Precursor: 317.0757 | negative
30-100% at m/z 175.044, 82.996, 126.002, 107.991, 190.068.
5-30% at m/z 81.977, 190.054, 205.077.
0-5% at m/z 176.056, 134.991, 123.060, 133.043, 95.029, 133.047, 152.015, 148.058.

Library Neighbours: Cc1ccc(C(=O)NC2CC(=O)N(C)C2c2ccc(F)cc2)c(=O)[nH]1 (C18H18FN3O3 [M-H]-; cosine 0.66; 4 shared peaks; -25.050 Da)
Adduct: [M-H]-
Neutral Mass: 318.0838
Formula: C16H15FN2O2S
Precursor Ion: C16H14FN2O2S-
Fragments: 190.068 C11H9FNO-; 175.044 C10H6FNO-; 126.002 C5H4NOS-; 107.991 C5H2NS-; 82.996 C4H3S-
Groups: amide, lactam, benzene ring, thiophene, aryl fluoride
Smiles: CN1C(=O)CC(NC(=O)c2ccsc2)C1c1ccc(F)cc1
Name: N-[2-(4-fluorophenyl)-1-methyl-5-oxopyrrolidin-3-yl]thiophene-3-carboxamide
Instrument: Bruker timsTOF Pro 2
Collision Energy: 40 eV
Ccs: 174.3
